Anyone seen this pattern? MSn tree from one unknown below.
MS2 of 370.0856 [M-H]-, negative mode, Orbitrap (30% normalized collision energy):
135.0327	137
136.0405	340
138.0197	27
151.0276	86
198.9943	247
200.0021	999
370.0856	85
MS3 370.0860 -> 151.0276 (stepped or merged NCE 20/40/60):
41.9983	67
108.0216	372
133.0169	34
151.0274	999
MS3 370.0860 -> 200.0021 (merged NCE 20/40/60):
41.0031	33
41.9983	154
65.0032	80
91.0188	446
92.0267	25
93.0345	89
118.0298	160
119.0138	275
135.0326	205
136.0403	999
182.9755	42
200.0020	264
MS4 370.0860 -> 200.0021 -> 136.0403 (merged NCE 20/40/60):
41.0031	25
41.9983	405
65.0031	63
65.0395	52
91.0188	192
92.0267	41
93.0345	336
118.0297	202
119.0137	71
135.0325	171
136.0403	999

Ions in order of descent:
C18H16N3O4S- -(C11H10N2)-> C7H6NO4S- -(O2S)-> C7H6NO2-
1. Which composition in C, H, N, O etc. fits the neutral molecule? C18H17N3O4S
2. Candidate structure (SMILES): NC(=O)c1cc(S(=O)(=O)Nc2ccc3cc(C4CC4)[nH]c3c2)ccc1O
3. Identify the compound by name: CD73-IN-1
